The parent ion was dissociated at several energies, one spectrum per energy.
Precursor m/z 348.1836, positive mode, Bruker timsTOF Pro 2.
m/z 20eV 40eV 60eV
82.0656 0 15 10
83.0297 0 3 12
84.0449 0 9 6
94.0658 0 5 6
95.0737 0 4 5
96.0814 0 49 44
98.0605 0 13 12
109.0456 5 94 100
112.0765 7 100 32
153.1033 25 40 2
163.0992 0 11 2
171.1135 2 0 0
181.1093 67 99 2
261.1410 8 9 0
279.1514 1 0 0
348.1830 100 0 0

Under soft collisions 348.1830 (C17H23FN5O2+) leads; under hard collisions 109.0456 (C7H6F+) leads.
{"adduct": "[M+H]+", "fragments": "112.0765 C6H10NO+; 109.0456 C7H6F+; 98.0605 C5H8NO+; 96.0814 C6H10N+; 82.0656 C5H8N+", "formula": "C17H22FN5O2", "smiles": "CN(Cc1ccc(F)cc1)C(=O)CN1CCC(O)(Cn2ccnn2)C1"}
